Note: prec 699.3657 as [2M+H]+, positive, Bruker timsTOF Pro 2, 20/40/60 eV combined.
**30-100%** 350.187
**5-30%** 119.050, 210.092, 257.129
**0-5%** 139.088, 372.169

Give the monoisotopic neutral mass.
349.1790
Suggest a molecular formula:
C21H23N3O2
Which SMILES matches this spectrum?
c1ccc(NC(=O)c2cccc(CN3CCC4C(=O)NCC4C3)c2)cc1
